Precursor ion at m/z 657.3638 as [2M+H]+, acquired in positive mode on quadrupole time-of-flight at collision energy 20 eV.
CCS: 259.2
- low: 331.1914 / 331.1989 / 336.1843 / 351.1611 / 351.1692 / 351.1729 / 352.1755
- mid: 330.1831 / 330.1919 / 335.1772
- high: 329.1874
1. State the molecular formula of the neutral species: C19H24N2O3
2. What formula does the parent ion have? C38H49N4O6+
3. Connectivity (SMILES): Cc1cc(OC2CCN(C)C2=O)ccc1NC(=O)C1CC1C1CC1
